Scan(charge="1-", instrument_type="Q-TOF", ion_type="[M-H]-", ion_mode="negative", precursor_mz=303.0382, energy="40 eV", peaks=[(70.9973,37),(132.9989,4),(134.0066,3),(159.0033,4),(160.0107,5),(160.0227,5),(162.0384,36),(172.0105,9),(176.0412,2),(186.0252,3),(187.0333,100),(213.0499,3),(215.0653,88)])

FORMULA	C13H12N4OS2
SMILES	Cc1nnsc1C(=O)Nc1sc2c(c1C#N)CCCC2
